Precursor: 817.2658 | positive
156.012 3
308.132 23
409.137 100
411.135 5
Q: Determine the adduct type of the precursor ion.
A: [2M+H]+
Q: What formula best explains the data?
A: C18H24N4O3S2
Q: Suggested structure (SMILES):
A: CC(CC(=O)Nc1ccc(S(=O)(=O)Nc2nncs2)cc1)C1CCCCC1
Q: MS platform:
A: Bruker timsTOF Pro 2
Q: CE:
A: 40 eV
Q: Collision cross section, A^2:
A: 284.9
